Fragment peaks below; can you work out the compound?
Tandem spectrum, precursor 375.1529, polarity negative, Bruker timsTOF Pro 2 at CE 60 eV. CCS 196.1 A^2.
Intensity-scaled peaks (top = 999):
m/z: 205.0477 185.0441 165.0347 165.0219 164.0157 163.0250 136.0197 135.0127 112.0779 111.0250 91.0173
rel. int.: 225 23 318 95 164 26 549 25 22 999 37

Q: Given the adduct [M-H]-, what is the neutral mass? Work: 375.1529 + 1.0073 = 376.1602 Da.
Of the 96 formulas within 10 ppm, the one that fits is C20H22F2N2O3 (+0.9 ppm, RDBE 10).
Peak-by-peak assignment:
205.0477 C12H7F2O-, loss of C8H14N2O2
165.0347 C12H5O-, loss of C8H16F2N2O2
164.0157 C8H3FNO2-, loss of C12H18FNO
111.0250 C6H4FO-, loss of C14H17FN2O2
91.0173 C6H3O-, loss of C14H18F2N2O2
Fragmentation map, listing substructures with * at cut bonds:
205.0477 *c1ccc(Oc2ccccc2F)c(F)c1
164.0157 *Oc1ccc(CNC(*)=O)cc1F
111.0250 *Oc1ccccc1F
91.0173 *Oc1ccccc1*
Identification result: 3-ethyl-N-{[3-fluoro-4-(2-fluorophenoxy)phenyl]methyl}morpholine-4-carboxamide (C20H22F2N2O3) with SMILES c1ccc(F)c(Oc2ccc(CNC(=O)N3CCOCC3CC)cc2F)c1.
